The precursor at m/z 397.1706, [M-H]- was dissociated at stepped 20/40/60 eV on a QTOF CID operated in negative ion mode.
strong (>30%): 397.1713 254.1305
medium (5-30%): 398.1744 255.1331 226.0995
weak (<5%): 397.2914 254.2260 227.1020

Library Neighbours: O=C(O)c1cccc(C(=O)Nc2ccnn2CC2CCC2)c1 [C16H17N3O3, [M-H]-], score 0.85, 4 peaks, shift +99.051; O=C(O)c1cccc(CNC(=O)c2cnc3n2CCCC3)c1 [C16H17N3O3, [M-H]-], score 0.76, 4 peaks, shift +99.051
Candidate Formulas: C21H26N4O2S (+0.6 ppm), C11H27FN10OS2 (-4.0 ppm), C17H34O6S2 (-4.5 ppm), C14H28F5N2O3P (+5.3 ppm), C21H23FN4O3 (+6.2 ppm); 103 CHNOPSFCl formulas within 10 ppm
Formula: C21H26N4O2S
Smiles: O=C(Nc1nnc(C2CCOCC2)s1)N1CC(c2ccccc2)C2(CCC2)C1
